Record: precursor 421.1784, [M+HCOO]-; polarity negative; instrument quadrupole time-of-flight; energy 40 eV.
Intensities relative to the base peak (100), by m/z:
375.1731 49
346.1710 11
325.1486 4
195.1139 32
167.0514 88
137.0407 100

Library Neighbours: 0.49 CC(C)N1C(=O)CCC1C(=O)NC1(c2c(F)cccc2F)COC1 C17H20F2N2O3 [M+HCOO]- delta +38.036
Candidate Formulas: C11H28N4O10 (-0.9 ppm), C20H25FN2O4 (+1.0 ppm), C18H27F3N2OS (+1.5 ppm), C15H31F3N2OS2 (-7.4 ppm); 79 CHNOPSFCl formulas within 10 ppm
Formula: C20H25FN2O4
Smiles: O=C(NCCc1cc(F)cc2c1OCOC2)C1CCCN(C(=O)C2CC2)C1
